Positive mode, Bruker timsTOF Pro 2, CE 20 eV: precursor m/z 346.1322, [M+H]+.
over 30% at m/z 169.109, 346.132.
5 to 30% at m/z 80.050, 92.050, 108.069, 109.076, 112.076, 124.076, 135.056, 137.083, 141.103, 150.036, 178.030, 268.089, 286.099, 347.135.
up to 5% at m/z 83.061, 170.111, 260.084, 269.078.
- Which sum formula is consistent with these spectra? C16H16FN5O3
- Annotate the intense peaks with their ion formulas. 178.030 C9H5FNO2+; 169.109 C7H13N4O+; 150.036 C8H5FNO+; 137.083 C6H9N4+; 124.076 C7H10NO+; 112.076 C6H10NO+
- What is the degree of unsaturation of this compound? 11
- Which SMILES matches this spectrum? COC1CN(C(=O)Cc2noc3ccc(F)cc23)CC1c1c[nH]nn1
